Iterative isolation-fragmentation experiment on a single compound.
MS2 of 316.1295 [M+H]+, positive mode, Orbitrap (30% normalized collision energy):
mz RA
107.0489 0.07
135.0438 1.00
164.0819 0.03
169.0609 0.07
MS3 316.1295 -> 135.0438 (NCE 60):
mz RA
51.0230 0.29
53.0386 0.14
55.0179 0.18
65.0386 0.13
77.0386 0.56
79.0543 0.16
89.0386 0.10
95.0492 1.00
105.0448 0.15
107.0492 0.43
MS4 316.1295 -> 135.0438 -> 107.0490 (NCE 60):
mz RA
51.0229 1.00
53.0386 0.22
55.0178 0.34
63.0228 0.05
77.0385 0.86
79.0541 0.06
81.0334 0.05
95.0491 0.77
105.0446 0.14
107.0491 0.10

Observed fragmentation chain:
C16H18N3O4+ -(C8H11N3O2)-> C8H7O2+ -(CO)-> C7H7O+
Q: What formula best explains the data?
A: C16H17N3O4
Q: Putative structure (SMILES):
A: Cc1n[nH]c(=O)c(C(=O)N(C)Cc2ccc(C(=O)O)cc2)c1C
